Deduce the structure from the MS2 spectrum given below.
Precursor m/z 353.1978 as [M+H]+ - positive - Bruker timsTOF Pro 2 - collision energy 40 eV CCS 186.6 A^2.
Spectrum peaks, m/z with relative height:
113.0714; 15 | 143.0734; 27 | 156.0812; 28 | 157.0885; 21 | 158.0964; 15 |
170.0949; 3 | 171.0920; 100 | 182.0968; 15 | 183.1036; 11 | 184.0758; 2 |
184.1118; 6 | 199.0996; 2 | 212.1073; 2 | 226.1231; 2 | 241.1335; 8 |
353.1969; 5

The [M+H]+ assignment implies a neutral mass of 353.1978 - 1.0073 = 352.1905 Da.
Tolerance 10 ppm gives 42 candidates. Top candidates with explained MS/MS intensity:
C20H24N4O2 +1.7 ppm, 99%
C10H22F2N10O2 +2.8 ppm, 99%
C10H25FN10OS -3.5 ppm, 97%
C13H21FN10O +6.1 ppm, 99%
C16H20N10 +9.3 ppm, 93%
Result: C20H24N4O2 (+1.7 ppm, RDBE 11). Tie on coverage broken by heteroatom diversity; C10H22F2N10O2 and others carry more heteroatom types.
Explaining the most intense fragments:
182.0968 C13H12N+, loss of C7H13N3O2
171.0920 C11H11N2+, loss of C9H14N2O2
158.0964 C11H12N+, loss of C9H13N3O2
157.0885 C11H11N+, loss of C9H14N3O2
156.0812 C11H10N+, loss of C9H15N3O2
143.0734 C10H9N+, loss of C10H16N3O2
113.0714 C5H9N2O+, loss of C15H16N2O
Substructure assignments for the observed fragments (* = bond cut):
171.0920 *NCc1ccc2nc(C)ccc2c1
158.0964 *Cc1ccc2nc(C)ccc2c1
157.0885 *Cc1ccc2nc(C)ccc2c1
156.0812 *Cc1ccc2nc(C)ccc2c1
Structure: CCn1cc(OC2COCC2NCc2ccc3nc(C)ccc3c2)cn1 (C20H24N4O2).
